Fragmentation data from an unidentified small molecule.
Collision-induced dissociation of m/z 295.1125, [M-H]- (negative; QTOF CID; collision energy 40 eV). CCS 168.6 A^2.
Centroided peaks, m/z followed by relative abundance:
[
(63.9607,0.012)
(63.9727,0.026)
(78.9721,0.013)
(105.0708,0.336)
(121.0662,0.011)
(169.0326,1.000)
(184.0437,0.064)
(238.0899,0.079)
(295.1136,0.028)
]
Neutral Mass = 296.1195
Precursor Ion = C14H19N2O3S-
Fragments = 238.0899 C12H16NO2S-; 169.0326 C8H9O2S-; 105.0708 C8H9-
Formula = C14H20N2O3S
Smiles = O=S(=O)(NC1C(=O)NCC1(C)C)c1cc(C)ccc1C
Name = N-(4,4-dimethyl-2-oxopyrrolidin-3-yl)-2,5-dimethylbenzene-1-sulfonamide
